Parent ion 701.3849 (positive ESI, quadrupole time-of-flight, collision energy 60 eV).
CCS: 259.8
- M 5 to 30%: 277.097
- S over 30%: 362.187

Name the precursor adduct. [2M+Na]+. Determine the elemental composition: C17H29N3O2S. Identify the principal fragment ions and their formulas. 362.187 C17H29N3NaO2S+.
